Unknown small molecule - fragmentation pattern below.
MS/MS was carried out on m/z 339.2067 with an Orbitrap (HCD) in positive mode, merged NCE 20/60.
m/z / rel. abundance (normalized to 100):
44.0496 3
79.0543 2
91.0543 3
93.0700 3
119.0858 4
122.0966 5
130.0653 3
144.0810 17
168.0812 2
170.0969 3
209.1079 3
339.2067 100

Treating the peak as [M+H]+ leaves a neutral of 339.2067 - 1.0073 = 338.1994 Da.
For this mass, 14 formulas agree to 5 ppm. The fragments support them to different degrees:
C21H26N2O2 0.0 ppm, 100%
C14H26N8S -2.0 ppm, 91%
C16H27ClN6 +2.5 ppm, 84%
C14H23FN8O +4.5 ppm, 91%
The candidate C21H26N2O2 wins on explained fragment intensity; error 0.0 ppm, RDBE 10.
Main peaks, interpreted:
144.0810 C10H10N+, loss of C11H17NO2
130.0653 C9H8N+, loss of C12H19NO2; indolylmethyl (quinolinium)
122.0966 C8H12N+, loss of C13H15NO2
119.0858 C9H11+, loss of C12H16N2O2
44.0496 C2H6N+, loss of C19H21NO2
Annotated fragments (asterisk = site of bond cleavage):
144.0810 *CCc1c(*)[nH]c2ccccc12
130.0653 *Cc1c(*)[nH]c2ccccc12
It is Coronaridine, C21H26N2O2; SMILES string CCC1CC2CN3CCc4c([nH]c5ccccc45)C(C(=O)OC)(C2)C13.
Which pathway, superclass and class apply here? Alkaloids / Tryptophan alkaloids
